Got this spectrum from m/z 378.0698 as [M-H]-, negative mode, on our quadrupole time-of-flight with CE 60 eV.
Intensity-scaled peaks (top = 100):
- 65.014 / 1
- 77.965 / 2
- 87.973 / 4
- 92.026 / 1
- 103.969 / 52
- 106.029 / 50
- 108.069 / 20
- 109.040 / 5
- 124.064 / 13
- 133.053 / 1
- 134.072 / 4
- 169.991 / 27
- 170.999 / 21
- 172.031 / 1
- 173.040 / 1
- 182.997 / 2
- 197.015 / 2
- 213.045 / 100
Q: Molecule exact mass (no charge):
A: 379.0773
Q: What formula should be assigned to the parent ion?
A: C15H16N5O3S2-
Q: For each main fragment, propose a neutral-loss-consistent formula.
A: 108.069 C6H8N2-
Q: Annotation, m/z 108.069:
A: C6H8N2-
Q: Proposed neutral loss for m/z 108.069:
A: C9H8N3O3S2
Q: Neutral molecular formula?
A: C15H17N5O3S2
Q: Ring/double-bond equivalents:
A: 10
Q: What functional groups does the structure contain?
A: methoxy, sulfonamide, benzene ring, imidazole
Q: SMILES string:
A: c1cc(OC)cc(-c2nsc(NS(=O)(=O)c3cn(C(C)C)cn3)n2)c1
